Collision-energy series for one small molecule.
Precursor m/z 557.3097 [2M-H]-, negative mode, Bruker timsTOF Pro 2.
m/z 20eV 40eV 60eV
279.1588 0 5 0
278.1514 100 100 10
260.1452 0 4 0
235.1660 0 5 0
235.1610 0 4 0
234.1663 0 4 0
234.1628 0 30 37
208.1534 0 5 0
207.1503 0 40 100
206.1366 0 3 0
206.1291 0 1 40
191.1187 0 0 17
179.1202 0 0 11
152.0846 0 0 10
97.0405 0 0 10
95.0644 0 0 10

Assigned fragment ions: 278.1514 C14H20N3O3-; 234.1628 C13H20N3O-; 206.1291 C11H16N3O-; 191.1187 C11H15N2O-; 152.0846 C7H10N3O-; 97.0405 C4H5N2O-
Q: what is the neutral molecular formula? C14H21N3O3
Structure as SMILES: CCn1cc(C(=O)N(CC(=O)O)C2CCCCC2)cn1
